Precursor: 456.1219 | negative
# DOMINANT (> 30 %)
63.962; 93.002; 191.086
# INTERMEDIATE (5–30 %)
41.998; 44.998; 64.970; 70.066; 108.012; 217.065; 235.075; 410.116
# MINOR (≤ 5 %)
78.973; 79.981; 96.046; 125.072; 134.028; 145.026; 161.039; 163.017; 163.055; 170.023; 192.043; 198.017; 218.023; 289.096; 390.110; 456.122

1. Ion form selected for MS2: [M+HCOO]-
2. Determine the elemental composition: C16H21F4N3O3S
3. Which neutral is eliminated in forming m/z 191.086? C10H7F4NO3
4. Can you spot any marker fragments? 41.998 = cyanate
5. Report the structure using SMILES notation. C(C)S(=O)(=O)N1CCC(NC(=O)NCc2ccc(F)cc2C(F)(F)F)CC1
6. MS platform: Orbitrap ID-X, MSn scans merged into one pseudo-MS2
7. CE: merged NCE 20/30/40/60
